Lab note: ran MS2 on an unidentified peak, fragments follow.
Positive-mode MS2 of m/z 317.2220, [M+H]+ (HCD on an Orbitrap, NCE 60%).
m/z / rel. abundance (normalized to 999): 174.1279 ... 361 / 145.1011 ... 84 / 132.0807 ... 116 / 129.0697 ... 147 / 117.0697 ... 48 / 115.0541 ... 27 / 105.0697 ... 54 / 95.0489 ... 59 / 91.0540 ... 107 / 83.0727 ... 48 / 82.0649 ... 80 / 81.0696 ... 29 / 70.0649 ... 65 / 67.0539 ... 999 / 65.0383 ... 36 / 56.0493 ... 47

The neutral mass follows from [M+H]+ as 317.2220 - 1.0073 = 316.2147 Da.
Got 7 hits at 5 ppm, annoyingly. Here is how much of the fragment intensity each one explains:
C19H28N2O2 -1.1 ppm, 100%
C12H28N8S -3.3 ppm, 63%
C12H25FN8O +3.8 ppm, 66%
C19H28N2O2 was retained as the molecular formula: -1.1 ppm, RDBE 7, best fragment agreement.
Identify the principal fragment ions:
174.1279 C12H16N+, loss of C7H13NO2
145.1011 C11H13+, loss of C8H16N2O2
132.0807 C9H10N+, loss of C10H19NO2
129.0697 C10H9+, loss of C9H20N2O2
91.0540 C7H7+, loss of C12H22N2O2
82.0649 C5H8N+, loss of C14H21NO2
67.0539 C5H7+, loss of C14H22N2O2
Bond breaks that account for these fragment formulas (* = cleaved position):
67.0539 *C1CCCC1*
Confirmed: COC1CCCC1C(=O)N1CCC(CN)(c2ccccc2)CC1 (C19H28N2O2).
